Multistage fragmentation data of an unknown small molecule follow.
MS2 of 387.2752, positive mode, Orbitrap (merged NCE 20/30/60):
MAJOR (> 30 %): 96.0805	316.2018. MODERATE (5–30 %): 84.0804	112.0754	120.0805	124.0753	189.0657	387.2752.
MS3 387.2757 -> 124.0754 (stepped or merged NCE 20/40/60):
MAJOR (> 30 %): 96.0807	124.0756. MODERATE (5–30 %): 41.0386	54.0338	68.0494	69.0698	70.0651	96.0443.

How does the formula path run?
C22H35N4O2+ -(C15H25N3O)-> C7H10NO+
What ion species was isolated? [M+H]+
Which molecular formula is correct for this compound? C22H34N4O2
Canonical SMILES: CCN(CC)C(=O)c1cccc(NC(=O)CN2CCCC(N3CCCC3)C2)c1
